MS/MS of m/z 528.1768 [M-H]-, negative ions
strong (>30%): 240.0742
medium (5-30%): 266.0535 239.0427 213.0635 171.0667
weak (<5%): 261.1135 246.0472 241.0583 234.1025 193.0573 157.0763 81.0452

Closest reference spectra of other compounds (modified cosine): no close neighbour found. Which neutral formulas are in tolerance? C28H22F3N7O (+0.5 ppm), C22H32FN5O5S2 (+2.2 ppm), C20H34F2N3O7PS (+3.3 ppm); 208 CHNOPSFCl formulas within 5 ppm. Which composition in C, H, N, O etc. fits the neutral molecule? C28H22F3N7O. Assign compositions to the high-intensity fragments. 261.1135 C16H13N4-; 240.0742 C11H9F3N3-; 213.0635 C10H8F3N2-. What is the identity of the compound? Nilotinib. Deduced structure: Cc1cn(-c2cc(NC(=O)c3ccc(C)c(Nc4nccc(-c5cccnc5)n4)c3)cc(C(F)(F)F)c2)cn1. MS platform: Orbitrap ID-X. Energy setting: NCE 60%.
